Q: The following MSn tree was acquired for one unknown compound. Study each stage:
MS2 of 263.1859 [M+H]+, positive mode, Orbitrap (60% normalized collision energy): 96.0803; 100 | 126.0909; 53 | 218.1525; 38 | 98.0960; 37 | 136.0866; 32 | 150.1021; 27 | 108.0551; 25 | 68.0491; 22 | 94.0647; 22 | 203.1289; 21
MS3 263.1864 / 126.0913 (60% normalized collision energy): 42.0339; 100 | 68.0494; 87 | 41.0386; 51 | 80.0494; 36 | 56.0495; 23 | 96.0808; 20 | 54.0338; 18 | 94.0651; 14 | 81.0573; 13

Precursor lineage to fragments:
C14H23N4O+, minus C7H11N3 gives C7H12NO+
{"formula": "C14H22N4O", "smiles": "c1(N)ccc(N2C(C)CN(C3COC3)CC2C)cn1", "name": "5-[(2S,6S)-2,6-Dimethyl-4-(oxetan-3-yl)piperazin-1-yl]pyridin-2-amine"}
